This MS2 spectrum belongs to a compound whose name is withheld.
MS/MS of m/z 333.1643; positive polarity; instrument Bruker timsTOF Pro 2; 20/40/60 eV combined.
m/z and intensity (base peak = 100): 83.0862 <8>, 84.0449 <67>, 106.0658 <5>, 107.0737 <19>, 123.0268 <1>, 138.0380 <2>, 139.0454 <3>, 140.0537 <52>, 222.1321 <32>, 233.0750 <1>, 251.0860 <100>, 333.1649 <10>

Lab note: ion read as [M+H]+, so M = 333.1643 - 1.0073 = 332.1570 Da.
Mass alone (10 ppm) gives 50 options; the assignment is C18H24N2O2S, error +3.5 ppm, RDBE 8.
Fragment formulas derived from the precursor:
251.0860 C12H15N2O2S+, loss of C6H10
222.1321 C13H20NS+, loss of C5H5NO2
140.0537 C7H10NS+, loss of C11H15NO2
139.0454 C7H9NS+, loss of C11H16NO2
107.0737 C7H9N+, loss of C11H16NO2S
106.0658 C7H8N+, loss of C11H17NO2S
84.0449 C4H6NO+, loss of C14H19NOS
83.0862 C6H11+, loss of C12H14N2O2S
Explained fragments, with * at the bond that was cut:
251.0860 *Sc1ccc(NC(=O)C2CCC(=O)N2)c(C)c1
222.1321 *Nc1ccc(SC2CCCCC2)cc1C
140.0537 *Nc1ccc(S*)cc1C
139.0454 *Nc1ccc(S*)cc1C
Record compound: (2R)-N-[4-(cyclohexylsulfanyl)-2-methylphenyl]-5-oxopyrrolidine-2-carboxamide [C18H24N2O2S] Cc1cc(SC2CCCCC2)ccc1NC(=O)C1CCC(=O)N1
